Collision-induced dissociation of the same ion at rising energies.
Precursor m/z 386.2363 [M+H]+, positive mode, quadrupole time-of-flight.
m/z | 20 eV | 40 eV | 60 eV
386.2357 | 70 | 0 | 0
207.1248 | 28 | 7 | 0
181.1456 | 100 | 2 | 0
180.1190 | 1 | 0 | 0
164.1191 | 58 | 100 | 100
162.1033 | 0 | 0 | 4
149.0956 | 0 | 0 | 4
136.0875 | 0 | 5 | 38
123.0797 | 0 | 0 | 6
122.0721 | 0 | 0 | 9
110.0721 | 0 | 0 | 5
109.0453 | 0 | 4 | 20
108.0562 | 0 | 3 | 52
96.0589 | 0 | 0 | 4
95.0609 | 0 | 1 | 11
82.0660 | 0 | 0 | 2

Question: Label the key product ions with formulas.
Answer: 207.1248 C10H15N4O+, 109.0453 C7H6F+, 95.0609 C5H7N2+
Question: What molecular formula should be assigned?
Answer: C21H28FN5O
Question: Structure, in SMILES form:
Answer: Cn1cc(N2CCCC(NC(=O)NC3(Cc4cccc(F)c4)CCC3)C2)cn1
